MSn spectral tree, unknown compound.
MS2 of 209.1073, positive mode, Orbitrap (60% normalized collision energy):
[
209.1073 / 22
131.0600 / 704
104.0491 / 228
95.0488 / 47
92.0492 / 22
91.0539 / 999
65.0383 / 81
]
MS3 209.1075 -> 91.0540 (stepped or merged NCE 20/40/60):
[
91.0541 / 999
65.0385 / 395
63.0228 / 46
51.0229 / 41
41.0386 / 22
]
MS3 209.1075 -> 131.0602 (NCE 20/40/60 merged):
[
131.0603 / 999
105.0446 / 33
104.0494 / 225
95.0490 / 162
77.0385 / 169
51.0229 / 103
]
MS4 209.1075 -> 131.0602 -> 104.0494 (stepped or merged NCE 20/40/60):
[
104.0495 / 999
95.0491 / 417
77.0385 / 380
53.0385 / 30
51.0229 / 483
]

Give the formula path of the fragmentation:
C14H13N2+ -(C7H6N2)-> C7H7+
C14H13N2+ -(C6H6)-> C8H7N2+ -(CHN)-> C7H6N+
ADDUCT	[M+H]+
FORMULA	C14H12N2
CLASS	Benzimidazoles
SMILES	c1cccc(Cc2nc3ccccc3[nH]2)c1
NAME	Bendazol
